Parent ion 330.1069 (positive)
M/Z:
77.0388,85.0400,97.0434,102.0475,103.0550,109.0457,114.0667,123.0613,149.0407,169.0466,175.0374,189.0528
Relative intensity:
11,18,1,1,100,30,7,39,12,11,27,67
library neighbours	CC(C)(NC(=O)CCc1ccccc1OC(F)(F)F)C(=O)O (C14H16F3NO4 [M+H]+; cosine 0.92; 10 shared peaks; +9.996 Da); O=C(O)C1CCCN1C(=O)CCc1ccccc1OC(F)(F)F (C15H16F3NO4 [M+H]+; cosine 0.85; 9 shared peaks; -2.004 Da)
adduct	[M+H]+
neutral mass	329.0987
formula	C14H14F3N3O3
fragments	189.0528 C9H8F3O+, 175.0374 C8H6F3O+, 114.0667 C4H8N3O+, 85.0400 C3H5N2O+, 77.0388 C6H5+
groups	amide, benzene ring, trifluoromethyl
smiles	Cc1noc(CNC(=O)CCc2ccccc2OC(F)(F)F)n1
name	N-[(3-methyl-1,2,4-oxadiazol-5-yl)methyl]-3-[2-(trifluoromethoxy)phenyl]propanamide
instrument	Bruker timsTOF Pro 2
collision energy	40 eV
ccs	162.1
